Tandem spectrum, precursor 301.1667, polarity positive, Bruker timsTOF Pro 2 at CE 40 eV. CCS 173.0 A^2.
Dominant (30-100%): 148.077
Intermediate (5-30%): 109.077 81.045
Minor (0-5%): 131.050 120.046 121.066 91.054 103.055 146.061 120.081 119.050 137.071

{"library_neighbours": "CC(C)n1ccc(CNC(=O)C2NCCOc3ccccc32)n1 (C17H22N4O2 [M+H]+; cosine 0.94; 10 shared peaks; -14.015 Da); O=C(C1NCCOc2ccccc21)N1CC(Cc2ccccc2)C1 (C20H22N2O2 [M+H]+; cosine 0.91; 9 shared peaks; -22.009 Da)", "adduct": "[M+H]+", "neutral_mass": "300.1586", "formula": "C16H20N4O2", "fragments": "148.077 C9H10NO+; 131.050 C9H7O+; 109.077 C6H9N2+; 81.045 C4H5N2+", "diagnostic_ions": "91.054 = benzyl/tropylium", "smiles": "CCn1nccc1CNC(=O)C1NCCOc2ccccc21"}
